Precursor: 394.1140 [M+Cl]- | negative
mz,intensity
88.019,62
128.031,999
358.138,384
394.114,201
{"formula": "C19H19F2N3O2", "fragments": "358.138 C19H18F2N3O2-, 128.031 C6H4F2N-, 88.019 C6H2N-", "groups": "lactam, urea, benzene ring, aryl fluoride", "smiles": "Cc1ccc(N2CC(CNC(=O)Nc3c(F)cccc3F)CC2=O)cc1", "instrument": "Orbitrap ID-X, MSn scans merged into one pseudo-MS2", "collision_energy": "stepped or merged NCE 15/20/40/60"}
